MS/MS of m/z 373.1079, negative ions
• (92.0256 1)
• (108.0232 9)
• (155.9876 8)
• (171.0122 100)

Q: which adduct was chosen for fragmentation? [M+HCOO]-
Which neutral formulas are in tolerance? C14H20N2O5S (+1.2 ppm), C15H16N6OS (-2.8 ppm), C12H25O6PS (-3.8 ppm), C11H19ClF2N4O3 (-5.1 ppm), C10H14ClFN10 (+6.6 ppm); 66 CHNOPSFCl formulas within 10 ppm
Which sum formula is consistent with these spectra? C14H20N2O5S
Contained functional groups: sulfone, urea, benzene ring, morpholine
Structure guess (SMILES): C1CN(C(=O)NCCOc2ccc(S(C)(=O)=O)cc2)CCO1
Instrument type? Bruker timsTOF Pro 2
Energy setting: 40 eV
CCS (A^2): 187.2
